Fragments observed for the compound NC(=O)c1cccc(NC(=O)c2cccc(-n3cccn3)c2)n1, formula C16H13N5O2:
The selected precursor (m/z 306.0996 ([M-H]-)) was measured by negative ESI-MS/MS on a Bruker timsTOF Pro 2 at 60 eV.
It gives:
High (> 30 %): 67.0313 [C3H3N2-]. Mid (5–30 %): 91.0303 [C5H3N2-] 116.0503 119.0240 [C6H3N2O-] 143.0608 [C9H7N2-]. Low (≤ 5 %): 93.0458 [C5H5N2-] 166.0647 167.0614 [C11H7N2-] 210.0644 236.0825.
